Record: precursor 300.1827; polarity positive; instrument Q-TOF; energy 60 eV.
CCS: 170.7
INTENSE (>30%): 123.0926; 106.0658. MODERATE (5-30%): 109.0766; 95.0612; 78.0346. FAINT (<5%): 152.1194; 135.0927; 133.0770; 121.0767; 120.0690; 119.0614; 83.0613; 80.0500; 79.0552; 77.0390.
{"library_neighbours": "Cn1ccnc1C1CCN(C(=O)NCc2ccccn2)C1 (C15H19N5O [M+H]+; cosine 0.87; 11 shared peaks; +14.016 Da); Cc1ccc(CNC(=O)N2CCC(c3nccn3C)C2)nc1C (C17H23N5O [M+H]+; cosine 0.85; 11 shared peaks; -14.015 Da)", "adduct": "[M+H]+", "candidate_formulas": "C16H21N5O (+2.7 ppm), C14H26N3O2P (-2.8 ppm), C12H26FNO6 (+3.4 ppm), C13H25N5OS (-8.5 ppm); 15 CHNOPSFCl formulas within 10 ppm", "formula": "C16H21N5O", "rdbe": "9", "smiles": "CC(NC(=O)N1CCC(c2nccn2C)C1)c1ccccn1"}
